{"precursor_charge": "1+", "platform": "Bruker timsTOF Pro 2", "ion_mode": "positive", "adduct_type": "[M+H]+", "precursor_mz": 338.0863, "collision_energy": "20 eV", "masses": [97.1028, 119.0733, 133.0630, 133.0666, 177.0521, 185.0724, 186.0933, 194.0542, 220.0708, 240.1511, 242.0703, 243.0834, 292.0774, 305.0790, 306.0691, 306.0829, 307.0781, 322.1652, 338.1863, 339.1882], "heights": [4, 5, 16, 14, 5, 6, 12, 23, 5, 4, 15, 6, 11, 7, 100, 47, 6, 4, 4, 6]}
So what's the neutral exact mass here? 337.0784. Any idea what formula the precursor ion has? C16H17FNO4S+. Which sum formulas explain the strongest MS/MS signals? 292.0774 C15H15FNO2S+, 133.0630 C9H9O+, 119.0733 C8H9N+. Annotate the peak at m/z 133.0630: C9H9O+. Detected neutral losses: CH2O2 (formic acid (or H2O + CO)) to 292.0774. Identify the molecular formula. C16H16FNO4S. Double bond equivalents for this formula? 9. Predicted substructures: carboxylic acid, sulfonamide, benzene ring, aryl fluoride. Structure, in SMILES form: Cc1c(F)cccc1S(=O)(=O)NCC(C(=O)O)c1ccccc1.
